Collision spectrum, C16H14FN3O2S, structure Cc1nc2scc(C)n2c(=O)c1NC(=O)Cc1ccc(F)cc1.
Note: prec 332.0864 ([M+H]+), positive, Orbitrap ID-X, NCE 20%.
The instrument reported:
109.045  4% / 125.015  3% / 151.032  4% / 153.048  7% / 196.054  100% / 314.075  84% / 332.086  77%
